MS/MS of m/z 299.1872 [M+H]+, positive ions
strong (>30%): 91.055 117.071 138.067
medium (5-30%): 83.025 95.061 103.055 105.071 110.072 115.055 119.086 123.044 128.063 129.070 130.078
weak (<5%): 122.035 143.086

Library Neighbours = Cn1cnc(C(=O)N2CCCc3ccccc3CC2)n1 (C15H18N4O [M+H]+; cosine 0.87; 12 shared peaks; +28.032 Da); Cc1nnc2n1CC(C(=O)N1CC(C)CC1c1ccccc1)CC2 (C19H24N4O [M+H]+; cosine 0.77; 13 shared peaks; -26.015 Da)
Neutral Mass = 298.1794
Candidate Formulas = C17H22N4O (+1.9 ppm), C9H26N6O3S (+4.1 ppm), C14H26N4OS (-9.4 ppm); 18 CHNOPSFCl formulas within 10 ppm
Formula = C17H22N4O
Fragments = 138.067 C6H8N3O+; 117.071 C9H9+; 115.055 C9H7+; 110.072 C5H8N3+; 91.055 C7H7+
Groups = urea, benzene ring, pyrazole
Name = N-(1,3-dimethyl-1H-pyrazol-5-yl)-1,2,3,4,5,6-hexahydro-3-benzazocine-3-carboxamide
Smiles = Cc1cc(NC(=O)N2CCCc3ccccc3CC2)n(C)n1
Instrument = Bruker timsTOF Pro 2
Collision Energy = 60 eV
Ccs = 169.8
